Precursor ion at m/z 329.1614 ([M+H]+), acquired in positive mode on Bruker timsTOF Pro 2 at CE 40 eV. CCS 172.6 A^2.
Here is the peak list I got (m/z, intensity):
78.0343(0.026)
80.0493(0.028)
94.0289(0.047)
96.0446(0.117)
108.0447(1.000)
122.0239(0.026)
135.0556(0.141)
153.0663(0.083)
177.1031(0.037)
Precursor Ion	C17H21N4O3+
Formula	C17H20N4O3
Smiles	CNC(=O)c1cc(OC2CCN(C(=O)c3cc[nH]c3C)C2)ccn1
